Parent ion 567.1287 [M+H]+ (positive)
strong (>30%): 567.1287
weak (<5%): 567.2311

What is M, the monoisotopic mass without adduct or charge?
566.1213
Formulas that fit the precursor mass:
C32H22O10 (+0.2 ppm), C18H29Cl2F5N2O8 (-1.2 ppm), C16H27F5N2O12S (+1.7 ppm), C20H30F3O11PS (+2.8 ppm); 406 CHNOPSFCl formulas within 5 ppm
Neutral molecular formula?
C32H22O10
Composition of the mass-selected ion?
C32H23O10+
MS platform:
Orbitrap ID-X
CE:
20% (normalized)
